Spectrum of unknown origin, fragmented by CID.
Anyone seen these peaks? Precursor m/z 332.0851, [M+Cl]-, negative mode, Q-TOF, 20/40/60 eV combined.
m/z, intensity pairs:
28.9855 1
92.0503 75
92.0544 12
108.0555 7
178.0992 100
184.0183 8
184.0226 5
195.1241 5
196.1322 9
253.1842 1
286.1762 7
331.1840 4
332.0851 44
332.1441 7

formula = C13H19N3O3S
name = 3-(1,1-dioxo-1lambda6-thiolan-3-yl)-3-methyl-1-[(6-methylpyridin-3-yl)methyl]urea
smiles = Cc1ccc(CNC(=O)N(C)C2CCS(=O)(=O)C2)cn1
